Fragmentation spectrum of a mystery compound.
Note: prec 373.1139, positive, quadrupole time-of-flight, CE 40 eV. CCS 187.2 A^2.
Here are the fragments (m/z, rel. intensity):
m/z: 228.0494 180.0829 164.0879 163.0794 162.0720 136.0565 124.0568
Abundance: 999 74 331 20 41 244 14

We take [M+H]+, so the intact neutral weighs 373.1139 - 1.0073 = 372.1066 Da.
Mass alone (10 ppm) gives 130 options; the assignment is C18H17FN4O2S, error +2.7 ppm, RDBE 12.
Proposed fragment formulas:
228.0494 C10H11FNO2S+, loss of C8H7N3
164.0879 C10H11FN+, loss of C8H7N3O2S
162.0720 C10H9FN+, loss of C8H9N3O2S
136.0565 C8H7FN+, loss of C10H11N3O2S
Substructure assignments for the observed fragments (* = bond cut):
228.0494 *Cc1ccc(N2CCCS2(=O)=O)c(F)c1
Confirmed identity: 2-(2-fluoro-4-{[(quinazolin-4-yl)amino]methyl}phenyl)-1lambda6,2-thiazolidine-1,1-dione, C18H17FN4O2S, N(Cc1ccc(N2CCCS2(=O)=O)c(F)c1)c1ncnc2ccccc12
